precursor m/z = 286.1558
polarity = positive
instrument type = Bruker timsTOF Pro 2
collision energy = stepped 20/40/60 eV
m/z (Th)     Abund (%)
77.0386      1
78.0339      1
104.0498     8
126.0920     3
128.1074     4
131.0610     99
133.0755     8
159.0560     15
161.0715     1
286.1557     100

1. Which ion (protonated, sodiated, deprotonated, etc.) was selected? [M+H]+
2. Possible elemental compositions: C11H22F3N3S (-0.5 ppm), C16H19N3O2 (+2.8 ppm), C15H24ClNO2 (-3.6 ppm), C8H24ClN7S (-6.0 ppm); 21 CHNOPSFCl formulas within 10 ppm
3. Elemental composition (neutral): C16H19N3O2
4. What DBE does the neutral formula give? 9
5. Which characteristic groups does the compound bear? amide, pyridine, morpholine
6. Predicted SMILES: O=C(Cc1c[nH]c2ncccc12)N1CCOC2CCCC21
